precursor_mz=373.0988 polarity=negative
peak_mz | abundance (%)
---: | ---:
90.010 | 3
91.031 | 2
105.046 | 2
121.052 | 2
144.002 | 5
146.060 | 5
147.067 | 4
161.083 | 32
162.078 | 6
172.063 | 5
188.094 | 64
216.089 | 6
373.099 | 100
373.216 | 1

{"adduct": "[M-H]-", "formula": "C17H16ClFN6O", "fragments": "216.089 C10H10N5O-; 188.094 C9H10N5-; 162.078 C7H8N5-; 161.083 C8H9N4-; 144.002 C6H4ClFN-", "smiles": "Cc1nc(NC2CCN(c3ccc(F)c(Cl)c3)C2=O)c2cnn(C)c2n1", "instrument": "Bruker timsTOF Pro 2", "collision_energy": "stepped 20/40/60 eV", "ccs": "192.8"}
